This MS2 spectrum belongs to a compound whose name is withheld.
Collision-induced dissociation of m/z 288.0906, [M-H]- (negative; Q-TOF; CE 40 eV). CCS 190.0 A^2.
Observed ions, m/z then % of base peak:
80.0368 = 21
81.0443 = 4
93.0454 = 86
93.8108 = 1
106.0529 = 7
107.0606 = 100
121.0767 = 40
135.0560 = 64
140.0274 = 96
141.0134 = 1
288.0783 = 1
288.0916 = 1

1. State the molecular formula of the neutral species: C15H16ClN3O
2. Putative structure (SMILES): c1cc(Cl)c(C)cc1NC(=O)C1CCc2nccn2C1
3. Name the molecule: N-(4-chloro-3-methylphenyl)-5H,6H,7H,8H-imidazo[1,2-a]pyridine-6-carboxamide
